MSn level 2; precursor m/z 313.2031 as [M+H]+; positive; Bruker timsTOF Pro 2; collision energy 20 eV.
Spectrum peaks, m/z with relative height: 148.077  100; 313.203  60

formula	C18H24N4O
smiles	CN(C)c1ccc(C(=O)N2CCCC(c3nccn3C)C2)cc1
